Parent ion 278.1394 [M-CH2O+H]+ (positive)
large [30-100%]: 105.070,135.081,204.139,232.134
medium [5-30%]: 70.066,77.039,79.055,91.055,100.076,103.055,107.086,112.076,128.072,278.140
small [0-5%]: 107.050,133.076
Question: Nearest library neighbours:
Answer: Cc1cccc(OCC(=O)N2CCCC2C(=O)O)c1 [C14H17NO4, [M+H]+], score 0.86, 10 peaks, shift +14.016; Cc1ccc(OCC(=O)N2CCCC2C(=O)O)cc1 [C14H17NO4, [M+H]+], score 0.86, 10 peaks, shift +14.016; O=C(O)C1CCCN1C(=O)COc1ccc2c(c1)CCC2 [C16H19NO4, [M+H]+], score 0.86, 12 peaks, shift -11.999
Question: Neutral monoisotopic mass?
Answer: 307.1420
Question: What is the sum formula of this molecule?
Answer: C16H21NO5
Question: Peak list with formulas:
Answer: 232.134 C14H18NO2+, 204.139 C13H18NO+, 135.081 C9H11O+, 128.072 C6H10NO2+, 105.070 C8H9+, 103.055 C8H7+, 79.055 C6H7+, 77.039 C6H5+
Question: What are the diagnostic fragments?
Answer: 77.039 = phenyl
Question: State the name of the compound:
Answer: 3-cyclopropyl-3-[(3,5-dimethoxy-4-methylphenyl)formamido]propanoic acid
Question: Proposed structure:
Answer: COc1cc(C(=O)NC(CC(=O)O)C2CC2)cc(OC)c1C
Question: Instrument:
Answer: Bruker timsTOF Pro 2
Question: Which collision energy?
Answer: stepped 20/40/60 eV
Question: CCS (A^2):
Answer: 168.1
